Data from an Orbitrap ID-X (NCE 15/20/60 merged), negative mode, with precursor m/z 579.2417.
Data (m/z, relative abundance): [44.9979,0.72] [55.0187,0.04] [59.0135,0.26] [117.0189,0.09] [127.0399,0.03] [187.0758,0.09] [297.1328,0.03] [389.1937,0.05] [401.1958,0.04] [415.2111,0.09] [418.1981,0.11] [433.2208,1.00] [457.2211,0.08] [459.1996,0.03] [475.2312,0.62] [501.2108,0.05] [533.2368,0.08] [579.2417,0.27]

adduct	[M+HCOO]-
formula	C28H38O10
groups	ester; lactone; ketone; alcohol; methoxy
smiles	C=C1CC2C3(C)C(O)CC(=O)C(C)(C)C3C(O)C(OC(C)=O)C2(C)C2C(=O)OC(C)(C(=O)OC)C(=O)C12C
